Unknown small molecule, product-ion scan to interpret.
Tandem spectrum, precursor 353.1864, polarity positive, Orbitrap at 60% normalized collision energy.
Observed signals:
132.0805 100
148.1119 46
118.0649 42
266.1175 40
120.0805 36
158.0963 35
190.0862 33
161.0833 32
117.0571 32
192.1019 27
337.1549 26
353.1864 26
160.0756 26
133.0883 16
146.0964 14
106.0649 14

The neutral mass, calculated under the [M+H]+ assumption, is 353.1864 - 1.0073 = 352.1791 Da.
23 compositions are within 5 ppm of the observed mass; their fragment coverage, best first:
C14H24N8OS -0.7 ppm, 100%
C21H24N2O3 +1.2 ppm, 100%
C16H25ClN6O +3.7 ppm, 100%
Rather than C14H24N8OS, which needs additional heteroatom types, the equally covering C21H24N2O3 is selected (+1.2 ppm, RDBE 11).
Explaining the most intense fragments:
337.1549 C20H21N2O3+, loss of CH4
266.1175 C17H16NO2+, loss of C4H9NO
161.0833 C10H11NO+, loss of C11H14NO2
158.0963 C11H12N+, loss of C10H13NO3
117.0571 C8H7N+, loss of C13H18NO3
Formula C21H24N2O3 - structure COc1cc2c(cc1OC)N1C(=O)CC34C=CCN5CCC2C(CC3)C514.
What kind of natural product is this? Alkaloids > Tryptophan alkaloids
What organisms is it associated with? Schizozygia coffaeoides
